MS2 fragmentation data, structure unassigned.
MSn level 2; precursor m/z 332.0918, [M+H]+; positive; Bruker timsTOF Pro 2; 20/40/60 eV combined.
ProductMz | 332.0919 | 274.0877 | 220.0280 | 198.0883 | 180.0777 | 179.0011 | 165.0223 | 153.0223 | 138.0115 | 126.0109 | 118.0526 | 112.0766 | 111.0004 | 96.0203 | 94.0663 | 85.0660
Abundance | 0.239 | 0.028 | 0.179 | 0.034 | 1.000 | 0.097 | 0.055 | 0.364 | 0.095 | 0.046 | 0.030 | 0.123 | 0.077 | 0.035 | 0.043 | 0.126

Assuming [M+H]+, subtracting the adduct gives 332.0918 - 1.0073 = 331.0845 Da for the neutral.
Taking C15H14ClN5O2 from the 75 candidates at 10 ppm (+2.8 ppm error, RDBE 11).
Peak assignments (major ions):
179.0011 C8H4ClN2O+, loss of C7H11N3O
153.0223 C7H6ClN2+, loss of C8H9N3O2
111.0004 C6H4Cl+, loss of C9H11N5O2
85.0660 C5H9O+, loss of C10H6ClN5O
Q: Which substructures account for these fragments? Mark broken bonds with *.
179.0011 *c1nc(-c2ccccc2Cl)no1
111.0004 *c1ccccc1Cl
85.0660 *CC1(C)COC1
Formula C15H14ClN5O2 - structure CC1(Cn2cc(-c3nc(-c4ccccc4Cl)no3)nn2)COC1.
